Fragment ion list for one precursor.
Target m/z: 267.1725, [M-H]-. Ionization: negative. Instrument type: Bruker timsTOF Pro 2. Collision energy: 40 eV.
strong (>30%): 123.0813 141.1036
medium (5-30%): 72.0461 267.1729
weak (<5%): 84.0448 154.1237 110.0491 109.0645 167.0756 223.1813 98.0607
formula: C14H24N2O3
smiles: CN1CCN(C(=O)CC2(CC(=O)O)CCCC2)CC1
